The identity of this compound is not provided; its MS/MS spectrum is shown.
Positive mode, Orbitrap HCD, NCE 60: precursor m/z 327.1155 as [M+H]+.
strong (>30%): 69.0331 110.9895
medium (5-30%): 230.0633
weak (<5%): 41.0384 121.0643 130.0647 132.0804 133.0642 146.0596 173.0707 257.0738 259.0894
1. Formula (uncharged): C18H18N2O2S
2. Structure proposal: O=C(Nc1ccc2c(c1)CN(C(=O)C1CC1)CC2)c1cccs1
